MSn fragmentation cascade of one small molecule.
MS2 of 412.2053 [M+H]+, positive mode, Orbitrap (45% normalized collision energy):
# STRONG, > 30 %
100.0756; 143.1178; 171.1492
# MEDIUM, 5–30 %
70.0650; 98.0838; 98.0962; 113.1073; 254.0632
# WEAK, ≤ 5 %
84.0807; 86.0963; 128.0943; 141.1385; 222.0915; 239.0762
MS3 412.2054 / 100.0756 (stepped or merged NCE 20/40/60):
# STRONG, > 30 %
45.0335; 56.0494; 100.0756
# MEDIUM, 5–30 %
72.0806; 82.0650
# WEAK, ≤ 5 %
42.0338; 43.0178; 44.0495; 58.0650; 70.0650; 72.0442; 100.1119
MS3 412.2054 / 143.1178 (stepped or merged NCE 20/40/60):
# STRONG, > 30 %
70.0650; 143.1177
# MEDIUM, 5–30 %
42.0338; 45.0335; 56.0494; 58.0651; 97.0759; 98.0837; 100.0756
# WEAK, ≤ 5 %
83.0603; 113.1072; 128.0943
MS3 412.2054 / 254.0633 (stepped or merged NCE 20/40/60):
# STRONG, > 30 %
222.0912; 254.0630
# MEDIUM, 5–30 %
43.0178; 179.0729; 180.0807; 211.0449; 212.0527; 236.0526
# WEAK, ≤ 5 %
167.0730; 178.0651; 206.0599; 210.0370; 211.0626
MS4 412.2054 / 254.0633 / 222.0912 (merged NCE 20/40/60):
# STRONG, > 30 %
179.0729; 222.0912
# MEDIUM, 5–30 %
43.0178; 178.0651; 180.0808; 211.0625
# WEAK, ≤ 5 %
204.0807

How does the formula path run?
C23H30N3O2S+, minus C18H20N2OS gives C5H10NO+
C23H30N3O2S+, minus C16H15NOS gives C7H15N2O+
C23H30N3O2S+, minus C8H18N2O gives C15H12NOS+, minus S gives C15H12NO+
Question: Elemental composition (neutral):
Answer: C23H29N3O2S
Question: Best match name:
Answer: Acetophenazine
Question: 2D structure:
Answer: CC(=O)c1ccc2c(c1)N(CCCN1CCN(CCO)CC1)c1ccccc1S2
